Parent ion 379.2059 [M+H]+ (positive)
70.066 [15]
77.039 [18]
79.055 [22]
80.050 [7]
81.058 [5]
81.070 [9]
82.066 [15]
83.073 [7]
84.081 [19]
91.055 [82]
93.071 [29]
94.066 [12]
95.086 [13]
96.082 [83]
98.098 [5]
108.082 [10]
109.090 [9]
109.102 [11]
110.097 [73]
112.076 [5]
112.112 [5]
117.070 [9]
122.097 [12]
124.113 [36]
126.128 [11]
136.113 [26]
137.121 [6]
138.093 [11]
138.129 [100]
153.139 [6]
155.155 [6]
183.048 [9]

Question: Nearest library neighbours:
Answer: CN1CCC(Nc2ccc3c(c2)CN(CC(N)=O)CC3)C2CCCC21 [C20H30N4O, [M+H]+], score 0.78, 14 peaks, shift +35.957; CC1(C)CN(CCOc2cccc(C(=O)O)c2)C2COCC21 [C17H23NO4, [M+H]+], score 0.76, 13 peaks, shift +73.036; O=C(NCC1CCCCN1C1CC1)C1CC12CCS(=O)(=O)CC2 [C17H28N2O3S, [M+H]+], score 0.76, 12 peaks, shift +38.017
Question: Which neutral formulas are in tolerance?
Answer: C15H25F3N6O2 (-1.3 ppm), C25H27FO2 (-2.3 ppm), C20H30N2O3S (+2.4 ppm), C13H30F3N4O3P (-5.7 ppm), C16H26N8OS (+9.5 ppm); 58 CHNOPSFCl formulas within 10 ppm
Question: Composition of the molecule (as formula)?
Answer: C20H30N2O3S
Question: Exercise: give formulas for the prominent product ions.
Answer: 138.129 C9H16N+, 96.082 C6H10N+, 91.055 C7H7+
Question: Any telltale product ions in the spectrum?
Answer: 91.055 = benzyl/tropylium, 84.081 = tetrahydropyridinium (piperidine type), 77.039 = phenyl
Question: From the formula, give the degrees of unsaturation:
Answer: 7
Question: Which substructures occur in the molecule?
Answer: amide, sulfone, secondary amine, benzene ring, piperidine
Question: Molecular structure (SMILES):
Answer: C1CNCC2CCCN(C(=O)CS(=O)(=O)CCCc3ccccc3)C2C1
Question: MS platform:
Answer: Bruker timsTOF Pro 2
Question: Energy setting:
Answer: 60 eV
Question: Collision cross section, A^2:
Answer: 181.4
